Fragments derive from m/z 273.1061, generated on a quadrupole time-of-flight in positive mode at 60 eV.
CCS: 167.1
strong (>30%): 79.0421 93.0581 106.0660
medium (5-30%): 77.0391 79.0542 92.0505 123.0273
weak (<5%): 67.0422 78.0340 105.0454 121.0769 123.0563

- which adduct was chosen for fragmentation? [M+H]+
- Candidate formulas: C11H19ClF2O3 (-0.9 ppm), C15H16N2OS (+1.8 ppm), C9H19Cl2FN4 (+6.4 ppm), C11H16N2O6 (-7.4 ppm), C9H21ClN2O3S (+9.9 ppm); 31 CHNOPSFCl formulas within 10 ppm
- Empirical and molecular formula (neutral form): C15H16N2OS
- Formula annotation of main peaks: 123.0563 C6H7N2O+; 123.0273 C7H7S+; 121.0769 C7H9N2+; 79.0542 C6H7+; 79.0421 C5H5N+; 78.0340 C5H4N+; 77.0391 C6H5+
- Best-matching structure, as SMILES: Cc1ccc(SCCNC(=O)c2ccncc2)cc1
